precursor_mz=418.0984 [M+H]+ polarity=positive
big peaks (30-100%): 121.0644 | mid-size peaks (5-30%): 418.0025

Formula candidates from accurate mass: C20H20ClN3O3S (-0.6 ppm), C16H18F2N3O6P (+2.4 ppm), C20H18Cl2FN5 (-2.9 ppm), C12H19Cl2F2N7O3 (+4.0 ppm), C16H13F2N9OS (-4.9 ppm); 112 CHNOPSFCl formulas within 5 ppm. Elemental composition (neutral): C20H20ClN3O3S. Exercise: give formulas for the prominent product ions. 121.0644 C8H9O+. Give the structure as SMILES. CNC(=S)N(Cc1ccc(OC)cc1)C1CC(=O)N(c2ccc(Cl)cc2)C1=O. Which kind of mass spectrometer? Orbitrap ID-X. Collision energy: NCE 20.
